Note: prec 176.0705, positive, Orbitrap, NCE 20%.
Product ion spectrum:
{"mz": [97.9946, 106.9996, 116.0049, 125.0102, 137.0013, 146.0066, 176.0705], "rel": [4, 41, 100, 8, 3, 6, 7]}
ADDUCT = [M+H-H2O]+
NEUTRAL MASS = 193.0739
FORMULA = C10H11NO3
GROUPS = carboxylic acid; pyridine
SMILES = O=C(O)c1ccnc(C2CCCO2)c1
